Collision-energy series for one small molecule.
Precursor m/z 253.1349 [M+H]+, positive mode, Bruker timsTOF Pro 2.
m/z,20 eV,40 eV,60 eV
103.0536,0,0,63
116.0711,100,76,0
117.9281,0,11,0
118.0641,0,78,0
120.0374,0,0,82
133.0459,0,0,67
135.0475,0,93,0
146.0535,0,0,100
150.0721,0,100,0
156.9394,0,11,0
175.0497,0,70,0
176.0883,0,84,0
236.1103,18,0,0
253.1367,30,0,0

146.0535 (C10H7F+) becomes the base peak at high energy, while 116.0711 (C5H10NO2+) holds that role at low energy.
Q: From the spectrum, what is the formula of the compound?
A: C13H17FN2O2
Q: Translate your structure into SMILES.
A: COCC(=O)N1CCNCC1c1cccc(F)c1
